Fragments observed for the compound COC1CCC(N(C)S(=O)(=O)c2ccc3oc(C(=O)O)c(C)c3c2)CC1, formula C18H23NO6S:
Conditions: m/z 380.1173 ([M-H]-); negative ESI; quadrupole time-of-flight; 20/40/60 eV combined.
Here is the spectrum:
Dominant (>30%): 336.128 [C17H22NO4S-]. Intermediate (5-30%): 130.042 [C9H6O-]; 145.029 [C9H5O2-]; 146.037 [C9H6O2-]; 166.009 [C8H6O2S-]; 194.004 [C9H6O3S-]. Minor (<5%): 165.002 [C8H5O2S-]; 308.132 [C16H22NO3S-].
CCS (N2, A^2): 210.2
